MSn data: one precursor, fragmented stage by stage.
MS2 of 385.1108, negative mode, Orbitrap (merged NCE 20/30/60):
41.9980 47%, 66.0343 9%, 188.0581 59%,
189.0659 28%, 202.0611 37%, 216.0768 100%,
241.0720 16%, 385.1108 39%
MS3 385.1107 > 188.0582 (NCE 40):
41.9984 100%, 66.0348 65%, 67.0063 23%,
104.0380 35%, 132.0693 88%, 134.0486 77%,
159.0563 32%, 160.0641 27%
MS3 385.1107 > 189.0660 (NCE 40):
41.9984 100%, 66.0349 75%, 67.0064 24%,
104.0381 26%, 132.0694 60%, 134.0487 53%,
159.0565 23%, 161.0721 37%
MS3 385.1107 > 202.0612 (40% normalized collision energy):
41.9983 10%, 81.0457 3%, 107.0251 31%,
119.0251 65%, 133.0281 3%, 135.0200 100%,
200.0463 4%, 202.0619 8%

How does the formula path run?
C19H15F2N4O3- -(C9H7F2N2O)-> C10H8N2O2-
C19H15F2N4O3- -(C9H7F2NO)-> C10H8N3O2-
adduct	[M-H]-
formula	C19H16F2N4O3
smiles	O=C(Cn1cc(-c2nc(C3CC3)no2)ccc1=O)NCc1ccc(F)cc1F
